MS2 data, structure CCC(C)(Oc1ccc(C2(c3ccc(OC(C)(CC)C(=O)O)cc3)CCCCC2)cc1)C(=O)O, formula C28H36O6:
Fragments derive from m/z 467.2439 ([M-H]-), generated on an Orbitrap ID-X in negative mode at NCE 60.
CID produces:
picco 99.045 int. 34 C5H7O2-; picco 173.096 int. 4 C12H13O-; picco 267.138 int. 100 C18H19O2-
